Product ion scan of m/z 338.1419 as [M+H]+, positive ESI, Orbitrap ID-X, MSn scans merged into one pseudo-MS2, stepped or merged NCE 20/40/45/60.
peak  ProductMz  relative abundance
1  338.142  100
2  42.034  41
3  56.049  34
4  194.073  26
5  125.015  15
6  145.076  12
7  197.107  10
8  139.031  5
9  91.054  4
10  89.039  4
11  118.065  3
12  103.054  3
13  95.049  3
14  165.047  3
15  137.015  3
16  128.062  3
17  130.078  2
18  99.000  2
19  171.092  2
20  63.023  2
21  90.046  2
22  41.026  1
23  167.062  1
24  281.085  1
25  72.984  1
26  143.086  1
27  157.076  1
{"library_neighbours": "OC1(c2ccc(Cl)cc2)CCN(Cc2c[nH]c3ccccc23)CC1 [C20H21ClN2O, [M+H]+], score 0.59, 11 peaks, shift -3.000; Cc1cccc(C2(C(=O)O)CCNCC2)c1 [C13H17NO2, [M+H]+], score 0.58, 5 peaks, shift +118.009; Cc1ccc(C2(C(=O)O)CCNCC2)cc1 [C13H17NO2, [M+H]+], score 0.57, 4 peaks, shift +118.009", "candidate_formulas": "C20H20ClN3 (+0.1 ppm), C15H17F2N5O2 (-1.2 ppm), C7H19ClF3N9O (-2.1 ppm), C8H22F3N7S2 (+4.8 ppm); 25 CHNOPSFCl formulas within 5 ppm", "formula": "C20H20ClN3", "groups": "secondary amine; benzene ring; piperidine; pyrazole; aryl chloride", "smiles": "Clc1ccc(C2(c3ccc(-c4cn[nH]c4)cc3)CCNCC2)cc1"}
